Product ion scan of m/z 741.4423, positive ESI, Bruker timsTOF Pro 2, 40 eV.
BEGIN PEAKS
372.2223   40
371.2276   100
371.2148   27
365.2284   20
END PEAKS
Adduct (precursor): [2M+H]+
Proposed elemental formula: C21H27FN4O
